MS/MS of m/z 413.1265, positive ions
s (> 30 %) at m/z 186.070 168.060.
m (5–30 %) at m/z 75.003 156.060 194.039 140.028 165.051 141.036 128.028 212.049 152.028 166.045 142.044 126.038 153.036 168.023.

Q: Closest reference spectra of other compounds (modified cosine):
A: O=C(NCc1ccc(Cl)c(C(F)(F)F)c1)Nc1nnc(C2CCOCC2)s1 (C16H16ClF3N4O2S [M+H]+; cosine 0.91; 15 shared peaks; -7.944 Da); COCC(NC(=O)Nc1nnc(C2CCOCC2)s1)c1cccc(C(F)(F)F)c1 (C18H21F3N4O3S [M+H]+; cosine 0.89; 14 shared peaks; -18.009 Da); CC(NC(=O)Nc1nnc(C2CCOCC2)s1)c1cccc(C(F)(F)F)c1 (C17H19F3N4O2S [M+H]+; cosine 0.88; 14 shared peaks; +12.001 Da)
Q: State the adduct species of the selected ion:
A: [M+H]+
Q: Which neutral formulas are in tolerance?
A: C18H19F3N4O2S (+2.8 ppm), C16H21F4N2O4P (+4.2 ppm), C15H20N6O6S (+6.6 ppm); 217 CHNOPSFCl formulas within 10 ppm
Q: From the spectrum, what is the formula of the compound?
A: C18H19F3N4O2S
Q: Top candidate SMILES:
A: O=C(Nc1nnc(C2CCOCC2)s1)NC1(c2ccc(C(F)(F)F)cc2)CC1
Q: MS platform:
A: Bruker timsTOF Pro 2
Q: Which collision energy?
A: 60 eV
Q: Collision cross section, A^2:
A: 197.5
